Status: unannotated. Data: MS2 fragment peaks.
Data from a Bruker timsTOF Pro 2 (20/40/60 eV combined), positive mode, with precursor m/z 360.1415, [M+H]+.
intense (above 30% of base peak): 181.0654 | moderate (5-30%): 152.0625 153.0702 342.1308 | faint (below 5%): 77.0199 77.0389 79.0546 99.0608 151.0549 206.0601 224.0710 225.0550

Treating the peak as [M+H]+ leaves a neutral of 360.1415 - 1.0073 = 359.1342 Da.
A 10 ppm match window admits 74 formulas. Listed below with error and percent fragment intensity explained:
C11H21F3N5O3P +2.3 ppm, 98%
C20H19F2NO3 +2.6 ppm, 100%
C14H20F2N5O2P +5.4 ppm, 98%
Assigned: C20H19F2NO3; ppm error +2.6; rings + double bonds 11.
Main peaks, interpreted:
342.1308 C20H18F2NO2+, loss of water (H2O)
206.0601 C14H8NO+, loss of C6H12F2O2
153.0702 C12H9+, loss of C8H11F2NO3
152.0625 C12H8+, loss of C8H12F2NO3
79.0546 C6H7+, loss of C14H13F2NO3
Candidate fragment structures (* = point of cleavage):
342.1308 *C(=O)c1ccccc1-c1ccccc1C(=O)NCC1C(C)(C)C1(F)F
206.0601 *CNC(=O)c1ccccc1-c1ccccc1*
153.0702 *c1ccccc1-c1ccccc1*
152.0625 *c1ccccc1-c1ccccc1*
Candidate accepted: CC1(C)C(CNC(=O)c2ccccc2-c2ccccc2C(=O)O)C1(F)F, C20H19F2NO3.
Caveat: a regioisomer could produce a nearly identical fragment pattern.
